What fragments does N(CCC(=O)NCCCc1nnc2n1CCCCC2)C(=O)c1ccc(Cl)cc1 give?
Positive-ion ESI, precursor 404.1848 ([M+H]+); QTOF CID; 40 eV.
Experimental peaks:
178.135 = 100; 195.161 = 49 <C10H19N4+>; 249.171 = 14 <C13H21N4O+>; 138.996 = 13 <C7H4ClO+>;
122.072 = 4; 404.186 = 3 <C20H27ClN5O2+>; 168.022 = 2 <C8H7ClNO+>
CCS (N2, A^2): 197.6
